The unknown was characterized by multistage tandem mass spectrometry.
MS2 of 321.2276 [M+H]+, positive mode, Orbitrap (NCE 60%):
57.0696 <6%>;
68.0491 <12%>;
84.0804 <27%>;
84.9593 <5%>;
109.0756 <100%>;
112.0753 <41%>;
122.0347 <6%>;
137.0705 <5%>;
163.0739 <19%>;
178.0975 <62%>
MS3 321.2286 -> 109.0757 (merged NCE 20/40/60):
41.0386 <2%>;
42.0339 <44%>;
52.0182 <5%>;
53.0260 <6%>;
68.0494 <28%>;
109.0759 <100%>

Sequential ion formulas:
C17H29N4O2+ -(C11H20N2O2)-> C6H9N2+
{"formula": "C17H28N4O2", "smiles": "Cc1n[nH]c(C)c1CC(=O)N1CCC(C(=O)NCC(C)C)CC1"}
